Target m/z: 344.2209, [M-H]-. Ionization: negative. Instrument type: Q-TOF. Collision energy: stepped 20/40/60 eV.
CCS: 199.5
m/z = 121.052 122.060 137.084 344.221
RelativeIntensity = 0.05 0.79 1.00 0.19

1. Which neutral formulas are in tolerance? C17H27N7O (+1.4 ppm), C14H28FN7O2 (-2.0 ppm), C17H35N3S2 (+2.7 ppm), C19H36ClNS (+7.2 ppm), C17H32FN3OS (+9.2 ppm); 17 CHNOPSFCl formulas within 10 ppm
2. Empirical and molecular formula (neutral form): C17H27N7O
3. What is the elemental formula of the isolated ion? C17H26N7O-
4. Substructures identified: urea; pyrazole; pyrimidine
5. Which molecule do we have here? 3-[1-(1-tert-butyl-3-methyl-1H-pyrazol-4-yl)ethyl]-1-[2-(dimethylamino)pyrimidin-5-yl]urea
6. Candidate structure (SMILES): Cc1nn(C(C)(C)C)cc1C(C)NC(=O)Nc1cnc(N(C)C)nc1
